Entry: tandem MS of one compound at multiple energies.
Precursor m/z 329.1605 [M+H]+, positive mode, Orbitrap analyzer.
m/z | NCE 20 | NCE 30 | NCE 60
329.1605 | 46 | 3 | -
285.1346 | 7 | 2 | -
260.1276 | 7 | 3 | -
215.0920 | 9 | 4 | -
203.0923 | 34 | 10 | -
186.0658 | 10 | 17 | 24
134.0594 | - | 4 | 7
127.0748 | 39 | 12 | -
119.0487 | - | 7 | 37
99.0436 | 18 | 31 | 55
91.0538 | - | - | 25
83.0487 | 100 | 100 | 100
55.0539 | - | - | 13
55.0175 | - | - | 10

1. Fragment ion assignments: 203.0923 C10H11N4O+, 186.0658 C10H8N3O+, 127.0748 C7H11O2+, 119.0487 C8H7O+, 99.0436 C5H7O2+, 91.0538 C7H7+, 83.0487 C5H7O+, 55.0539 C4H7+
2. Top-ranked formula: C17H20N4O3
3. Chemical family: Organoheterocyclic compounds > Piperidines
4. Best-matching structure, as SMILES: O=C(c1cccc(Cn2cncn2)c1)N1CCC2(CC1)OCCO2
5. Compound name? 8-{3-[(1H-1,2,4-TRIAZOL-1-YL)METHYL]BENZOYL}-1,4-DIOXA-8-AZASPIRO[4.5]DECANE
